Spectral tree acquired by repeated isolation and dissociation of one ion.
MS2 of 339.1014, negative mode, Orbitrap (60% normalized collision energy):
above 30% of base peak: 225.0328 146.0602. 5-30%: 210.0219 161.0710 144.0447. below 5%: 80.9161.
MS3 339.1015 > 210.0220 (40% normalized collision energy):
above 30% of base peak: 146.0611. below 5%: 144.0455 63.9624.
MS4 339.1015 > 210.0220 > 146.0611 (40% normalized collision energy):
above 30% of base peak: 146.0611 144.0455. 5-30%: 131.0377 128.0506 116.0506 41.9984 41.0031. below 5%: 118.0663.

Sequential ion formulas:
C15H19N2O5S- -(C6H11NO2)-> C9H8NO3S- -(O2S)-> C9H8NO-
Adduct: [M-H]-
Formula: C15H20N2O5S
Smiles: CCCCC(NS(=O)(=O)c1ccc2c(c1)CCC(=O)N2)C(=O)O
Name: N-[(2-oxo-1,2,3,4-tetrahydroquinolin-6-yl)sulfonyl]norleucine
